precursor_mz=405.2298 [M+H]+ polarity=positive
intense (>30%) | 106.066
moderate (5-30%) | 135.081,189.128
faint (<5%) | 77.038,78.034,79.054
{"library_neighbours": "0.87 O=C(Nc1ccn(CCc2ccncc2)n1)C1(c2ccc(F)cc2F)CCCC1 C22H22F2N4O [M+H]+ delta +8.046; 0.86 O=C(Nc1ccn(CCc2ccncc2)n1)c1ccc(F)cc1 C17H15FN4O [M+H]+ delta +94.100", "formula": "C24H28N4O2", "smiles": "COc1cc(C2(C(=O)Nc3ccn(CCc4ccncc4)n3)CCCC2)ccc1C", "instrument": "Bruker timsTOF Pro 2", "collision_energy": "60 eV", "ccs": "191.2"}
